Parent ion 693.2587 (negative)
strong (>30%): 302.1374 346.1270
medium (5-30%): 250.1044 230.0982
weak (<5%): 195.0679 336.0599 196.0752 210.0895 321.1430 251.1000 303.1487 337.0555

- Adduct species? [2M-H]-
- Top-ranked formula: C16H20F3NO4
- Parent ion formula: C32H39F6N2O8-
- Major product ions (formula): 346.1270 C16H19F3NO4-; 302.1374 C15H19F3NO2-; 250.1044 C14H14F2NO-
- Structure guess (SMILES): COc1cccc(C(C(=O)O)N2CCC(OC)(C(F)(F)F)CC2)c1
- MS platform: Bruker timsTOF Pro 2
- Energy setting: 20/40/60 eV combined
- Collision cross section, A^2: 268.8
